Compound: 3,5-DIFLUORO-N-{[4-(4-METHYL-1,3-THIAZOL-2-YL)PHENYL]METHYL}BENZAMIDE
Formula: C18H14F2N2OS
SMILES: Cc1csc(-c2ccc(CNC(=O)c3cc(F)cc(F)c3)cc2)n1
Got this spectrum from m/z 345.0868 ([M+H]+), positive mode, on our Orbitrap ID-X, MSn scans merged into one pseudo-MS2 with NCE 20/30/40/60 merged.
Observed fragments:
70.995;36 72.003;18 89.039;5 116.049;11 117.057;2 141.015;8 144.081;5 147.026;3 176.053;5 187.045;9 188.053;100 345.086;46
